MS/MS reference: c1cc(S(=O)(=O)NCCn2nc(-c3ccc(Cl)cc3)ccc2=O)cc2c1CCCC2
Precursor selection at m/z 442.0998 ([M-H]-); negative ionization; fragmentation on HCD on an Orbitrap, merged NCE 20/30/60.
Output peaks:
1) 205.017 100.0 C10H6ClN2O-
2) 191.014 37.4
3) 219.033 36.2 C11H8ClN2O-
4) 442.100 17.2 C22H21ClN3O3S-
5) 192.021 4.7
6) 41.003 2.5
